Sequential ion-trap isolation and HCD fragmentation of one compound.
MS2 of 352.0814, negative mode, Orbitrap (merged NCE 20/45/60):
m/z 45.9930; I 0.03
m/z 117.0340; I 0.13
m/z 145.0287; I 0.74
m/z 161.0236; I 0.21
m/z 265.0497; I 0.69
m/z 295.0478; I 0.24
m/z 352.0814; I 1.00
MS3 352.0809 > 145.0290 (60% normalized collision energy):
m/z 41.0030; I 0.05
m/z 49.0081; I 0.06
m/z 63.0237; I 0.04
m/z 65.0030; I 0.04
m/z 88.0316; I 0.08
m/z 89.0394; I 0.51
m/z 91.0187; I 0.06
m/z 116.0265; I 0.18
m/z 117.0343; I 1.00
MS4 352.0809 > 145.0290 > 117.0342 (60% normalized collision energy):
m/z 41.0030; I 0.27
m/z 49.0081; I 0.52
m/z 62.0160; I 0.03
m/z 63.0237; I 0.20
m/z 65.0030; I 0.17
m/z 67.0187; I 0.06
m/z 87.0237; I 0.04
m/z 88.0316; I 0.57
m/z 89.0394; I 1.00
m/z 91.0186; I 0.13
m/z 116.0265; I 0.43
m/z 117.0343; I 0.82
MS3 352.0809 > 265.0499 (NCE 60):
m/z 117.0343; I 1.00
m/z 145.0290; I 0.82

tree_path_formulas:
C19H14NO6- -(C10H9NO4)-> C9H5O2- -(CO)-> C8H5O-
C19H14NO6- -(C3H5NO2)-> C16H9O4-
Which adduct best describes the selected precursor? [M-H]-. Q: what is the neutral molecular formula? C19H15NO6. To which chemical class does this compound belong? Coumarins and derivatives / Hydroxycoumarins. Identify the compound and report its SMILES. CC(=O)CC(c1ccc([N+](=O)[O-])cc1)c1c(O)c2ccccc2oc1=O. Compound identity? Acenocoumarol.
